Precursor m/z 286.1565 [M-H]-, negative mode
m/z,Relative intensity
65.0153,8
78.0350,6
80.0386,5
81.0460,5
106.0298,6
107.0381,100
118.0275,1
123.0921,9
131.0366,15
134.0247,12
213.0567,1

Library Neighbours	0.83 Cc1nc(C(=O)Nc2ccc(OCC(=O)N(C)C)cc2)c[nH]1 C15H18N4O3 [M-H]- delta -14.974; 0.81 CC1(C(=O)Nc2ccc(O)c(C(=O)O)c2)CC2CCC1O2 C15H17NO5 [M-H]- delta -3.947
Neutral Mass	287.1634
Formula	C16H21N3O2
Precursor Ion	C16H20N3O2-
Fragments	134.0247 C7H4NO2-, 131.0366 C8H5NO-, 107.0381 C6H5NO-
Smiles	CCOc1ccc(NC(=O)c2cc(CC(C)C)n[nH]2)cc1
Instrument	Bruker timsTOF Pro 2
Collision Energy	60 eV
Ccs	180.9
